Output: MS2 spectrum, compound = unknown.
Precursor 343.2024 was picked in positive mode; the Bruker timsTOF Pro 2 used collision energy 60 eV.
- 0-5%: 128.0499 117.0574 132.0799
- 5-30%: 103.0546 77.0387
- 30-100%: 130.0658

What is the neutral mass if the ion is [M+H]+? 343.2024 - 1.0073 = 342.1951 Da.
Taking C20H26N2O3 from the 39 candidates at 10 ppm (+2.3 ppm error, RDBE 9).
Reading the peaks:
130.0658 C9H8N+, loss of C11H19NO3
128.0499 C9H6N+, loss of C11H21NO3
77.0387 C6H5+, loss of C14H22N2O3; phenyl
Cleavage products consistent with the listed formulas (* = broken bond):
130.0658 *Cn1ccc2ccccc21
128.0499 *Cn1ccc2ccccc21
Annotation: CCOC1CC(O)C12CCN(C(=O)Cn1ccc3ccccc31)CC2, C20H26N2O3
